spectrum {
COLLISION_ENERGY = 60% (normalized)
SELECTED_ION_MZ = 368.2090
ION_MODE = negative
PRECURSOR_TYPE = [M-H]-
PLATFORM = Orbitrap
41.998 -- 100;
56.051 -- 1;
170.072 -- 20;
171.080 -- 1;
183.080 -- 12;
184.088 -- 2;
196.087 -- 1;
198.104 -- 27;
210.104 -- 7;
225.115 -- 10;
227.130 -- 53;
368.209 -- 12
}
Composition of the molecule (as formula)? C20H27N5O2
Which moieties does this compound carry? urea; benzene ring; piperidine
Enter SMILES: CN(C(=O)N1CCC(c2nc(-c3ccccc3)n[nH]2)CC1)C1CCOCC1
